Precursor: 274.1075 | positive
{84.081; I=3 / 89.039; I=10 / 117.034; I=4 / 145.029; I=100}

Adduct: [M+H]+
Formula: C15H15NO4
Smiles: O=C(O)C1CCCCN1C(=O)c1coc2ccccc12
Instrument: Bruker timsTOF Pro 2
Collision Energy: 40 eV
Ccs: 158.2
